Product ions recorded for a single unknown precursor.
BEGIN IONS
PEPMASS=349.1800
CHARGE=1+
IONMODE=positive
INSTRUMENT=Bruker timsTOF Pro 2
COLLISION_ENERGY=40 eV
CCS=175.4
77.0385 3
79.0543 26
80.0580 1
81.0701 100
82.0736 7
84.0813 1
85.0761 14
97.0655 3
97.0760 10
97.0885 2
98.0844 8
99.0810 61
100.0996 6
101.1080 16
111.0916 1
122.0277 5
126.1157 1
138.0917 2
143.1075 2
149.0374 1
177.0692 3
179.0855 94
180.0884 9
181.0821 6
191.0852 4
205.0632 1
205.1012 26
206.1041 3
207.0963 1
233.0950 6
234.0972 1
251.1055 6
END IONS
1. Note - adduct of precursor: [M+H]+
2. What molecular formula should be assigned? C15H28N2O5S
3. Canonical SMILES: CC(OCC1CCCCO1)C(=O)N1CCN(S(C)(=O)=O)C(C)C1
